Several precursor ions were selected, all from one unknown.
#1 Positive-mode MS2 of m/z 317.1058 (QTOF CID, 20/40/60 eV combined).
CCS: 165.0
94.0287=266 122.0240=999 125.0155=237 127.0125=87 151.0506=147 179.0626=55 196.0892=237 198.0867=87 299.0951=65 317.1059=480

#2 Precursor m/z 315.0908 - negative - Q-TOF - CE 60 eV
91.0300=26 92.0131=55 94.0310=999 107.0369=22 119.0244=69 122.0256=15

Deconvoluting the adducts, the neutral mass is 316.0985 from 317.1058 as [M+H]+, 316.0981 from 315.0908 as [M-H]-.
FORMULA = C17H17ClN2O2
FRAGMENTS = from the [M-H]- precursor, 119.0244 C6H3N2O-, 94.0310 C5H4NO-, 92.0131 C5H2NO-
SMILES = O=C(c1cccnc1O)N1CCCC1Cc1ccccc1Cl
